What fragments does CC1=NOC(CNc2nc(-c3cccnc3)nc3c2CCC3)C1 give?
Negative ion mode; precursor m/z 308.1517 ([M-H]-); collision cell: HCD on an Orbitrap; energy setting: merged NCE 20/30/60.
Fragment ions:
above 30% of base peak	211.099 [C12H11N4-],308.153 [C17H18N5O-]
5-30%	209.083 [C12H9N4-],249.115 [C15H13N4-],290.142 [C17H16N5-]
